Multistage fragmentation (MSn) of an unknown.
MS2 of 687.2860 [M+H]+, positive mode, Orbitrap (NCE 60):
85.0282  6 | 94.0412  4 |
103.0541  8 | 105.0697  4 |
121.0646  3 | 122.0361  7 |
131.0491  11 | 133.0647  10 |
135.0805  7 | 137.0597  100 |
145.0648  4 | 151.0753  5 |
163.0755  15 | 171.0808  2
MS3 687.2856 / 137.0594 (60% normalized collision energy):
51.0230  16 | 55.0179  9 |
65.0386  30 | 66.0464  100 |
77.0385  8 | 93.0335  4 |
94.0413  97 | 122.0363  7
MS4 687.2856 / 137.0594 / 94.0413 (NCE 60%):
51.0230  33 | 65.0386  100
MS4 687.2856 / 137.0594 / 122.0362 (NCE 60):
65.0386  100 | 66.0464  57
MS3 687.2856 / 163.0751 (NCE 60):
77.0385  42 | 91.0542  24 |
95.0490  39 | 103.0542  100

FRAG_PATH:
C32H47O16+, minus C24H38O14 gives C8H9O2+, minus C2H3O gives C6H6O+
C32H47O16+, minus C24H38O14 gives C8H9O2+, minus CH3 gives C7H6O2+
C32H47O16+, minus C22H36O14 gives C10H11O2+
1. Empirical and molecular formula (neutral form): C32H46O16
2. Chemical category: Lignans, neolignans and related compounds / Lignan glycosides
3. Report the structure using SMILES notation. C(O)C1OC(OCC(Cc2ccc(O)c(OC)c2)C(COC2OC(CO)C(O)C(O)C2O)Cc2ccc(O)c(OC)c2)C(O)C(O)C1O
4. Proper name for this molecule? Secoisolariciresinol diglucoside
